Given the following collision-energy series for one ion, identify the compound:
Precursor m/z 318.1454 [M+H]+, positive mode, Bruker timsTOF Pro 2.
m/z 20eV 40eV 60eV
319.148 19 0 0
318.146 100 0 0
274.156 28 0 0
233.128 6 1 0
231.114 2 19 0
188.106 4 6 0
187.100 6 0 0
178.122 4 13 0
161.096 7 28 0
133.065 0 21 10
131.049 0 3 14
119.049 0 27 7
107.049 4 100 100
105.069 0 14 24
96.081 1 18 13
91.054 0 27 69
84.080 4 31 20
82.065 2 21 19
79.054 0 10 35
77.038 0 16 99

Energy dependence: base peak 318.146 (C16H20N3O4+) at low CE -> 107.049 (C7H7O+) at high CE.
fragments: 274.156 C15H20N3O2+, 178.122 C11H16NO+, 161.096 C11H13O+, 133.065 C9H9O+, 131.049 C9H7O+, 119.049 C8H7O+, 107.049 C7H7O+, 105.069 C8H9+
formula: C16H19N3O4
smiles: Cc1nn(CC(=O)N2CCC(COc3ccccc3)C2)c(=O)o1
